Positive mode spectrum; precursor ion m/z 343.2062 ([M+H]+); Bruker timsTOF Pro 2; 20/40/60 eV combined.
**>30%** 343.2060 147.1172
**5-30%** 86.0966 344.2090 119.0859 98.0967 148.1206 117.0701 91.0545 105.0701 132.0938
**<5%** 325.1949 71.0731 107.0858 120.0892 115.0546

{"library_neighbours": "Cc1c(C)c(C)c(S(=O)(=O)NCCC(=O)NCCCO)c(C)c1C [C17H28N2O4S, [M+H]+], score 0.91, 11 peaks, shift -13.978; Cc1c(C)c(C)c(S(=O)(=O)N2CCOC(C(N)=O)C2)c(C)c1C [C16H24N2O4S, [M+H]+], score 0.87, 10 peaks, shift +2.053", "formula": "C17H30N2O3S", "fragments": "325.1949 C17H29N2O2S+, 147.1172 C11H15+, 132.0938 C10H12+, 98.0967 C6H12N+, 86.0966 C5H12N+, 71.0731 C4H9N+", "smiles": "Cc1c(C)c(C)c(S(=O)(=O)NCC(C)(O)CN(C)C)c(C)c1C"}
